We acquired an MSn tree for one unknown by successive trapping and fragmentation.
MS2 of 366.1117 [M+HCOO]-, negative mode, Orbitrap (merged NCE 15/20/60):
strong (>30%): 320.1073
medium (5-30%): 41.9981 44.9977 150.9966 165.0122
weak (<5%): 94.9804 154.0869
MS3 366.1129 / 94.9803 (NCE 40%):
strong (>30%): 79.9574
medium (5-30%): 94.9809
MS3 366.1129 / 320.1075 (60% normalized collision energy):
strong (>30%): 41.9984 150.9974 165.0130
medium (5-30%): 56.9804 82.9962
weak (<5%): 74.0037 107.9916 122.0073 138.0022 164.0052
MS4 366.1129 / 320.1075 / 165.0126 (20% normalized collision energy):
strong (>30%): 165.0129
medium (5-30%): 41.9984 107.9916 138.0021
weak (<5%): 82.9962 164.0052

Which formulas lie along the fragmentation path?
C16H20N3O5S-, minus CH2O2 gives C15H18N3O3S-, minus C8H13NO2 gives C7H5N2OS-
FORMULA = C15H19N3O3S
SMILES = O=C(Cn1cnc2sccc2c1=O)NCC1(O)CCCCC1
